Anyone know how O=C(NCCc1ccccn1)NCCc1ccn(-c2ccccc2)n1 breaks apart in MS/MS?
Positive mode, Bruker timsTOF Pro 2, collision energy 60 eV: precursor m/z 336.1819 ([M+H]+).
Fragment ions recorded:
mz_values: [77.0398, 78.0353, 91.0553, 93.0583, 94.0661, 104.0501, 106.0660, 117.0582, 118.0663, 127.0549, 130.0659, 143.0735, 144.0813, 149.0718, 156.0687, 171.0925]
intensity_values: [5, 17, 7, 5, 5, 4, 100, 4, 6, 3, 5, 3, 7, 9, 3, 26]
annotation: ["C6H5+", "C5H4N+", "C7H7+", "C6H7N+", "C6H8N+", "C7H6N+", "C7H8N+", null, null, null, null, null, null, "C8H9N2O+", "C10H8N2+", "C11H11N2+"]
Collision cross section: 178.1
